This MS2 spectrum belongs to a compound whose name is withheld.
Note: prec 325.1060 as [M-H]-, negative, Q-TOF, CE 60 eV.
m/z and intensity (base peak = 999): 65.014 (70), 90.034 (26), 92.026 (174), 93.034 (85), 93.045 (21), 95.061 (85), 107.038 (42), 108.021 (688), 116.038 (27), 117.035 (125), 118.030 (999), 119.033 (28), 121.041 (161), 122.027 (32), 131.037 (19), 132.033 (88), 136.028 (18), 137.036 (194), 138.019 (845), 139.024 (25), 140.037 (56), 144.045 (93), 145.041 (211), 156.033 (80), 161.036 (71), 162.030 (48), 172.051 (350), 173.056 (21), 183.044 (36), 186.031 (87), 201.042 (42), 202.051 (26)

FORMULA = C15H14N6O3
SMILES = Cc1c(C(=O)Nc2ccnn2-c2ccc([N+](=O)[O-])cc2)cnn1C
